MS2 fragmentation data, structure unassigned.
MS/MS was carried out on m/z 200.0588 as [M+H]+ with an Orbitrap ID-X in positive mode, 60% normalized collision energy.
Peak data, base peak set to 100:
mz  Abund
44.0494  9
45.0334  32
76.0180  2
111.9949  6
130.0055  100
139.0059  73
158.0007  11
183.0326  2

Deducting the [M+H]+ adduct from the precursor gives 200.0588 - 1.0073 = 199.0515 Da.
Taking C8H10ClN3O from the 5 candidates at 5 ppm (+1.4 ppm error, RDBE 5).
Top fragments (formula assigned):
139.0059 C6H4ClN2+, loss of C2H7NO
111.9949 C5H3ClN+, loss of C3H8N2O
44.0494 C2H6N+, loss of C6H5ClN2O
The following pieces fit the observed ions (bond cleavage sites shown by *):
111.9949 *c1ccc(Cl)cn1
Assign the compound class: Pyridines and derivatives / Pyridinecarboxylic acids and derivatives
These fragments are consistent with Lazabemide, C8H10ClN3O (NCCNC(=O)c1ccc(Cl)cn1).
